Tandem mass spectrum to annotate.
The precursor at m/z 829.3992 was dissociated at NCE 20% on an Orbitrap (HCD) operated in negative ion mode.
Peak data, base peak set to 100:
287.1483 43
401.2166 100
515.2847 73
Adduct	[M+Cl]-
Neutral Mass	794.4300
Precursor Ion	C38H66ClO17-
Fragments	515.2847 C26H43O10-; 401.2166 C20H33O8-
Formula	C38H66O17
Rdbe	6
Class	Hexacarboxylic acids and derivatives
Groups	ester; alcohol
Smiles	O=C(OC(C(=O)OC(C(=O)OC(C(=O)OC(C(=O)OCC(O)C(O)C(O)C(O)CO)C(C)CC)C(C)CC)C(C)CC)C(C)CC)C(OC(C)=O)C(C)CC
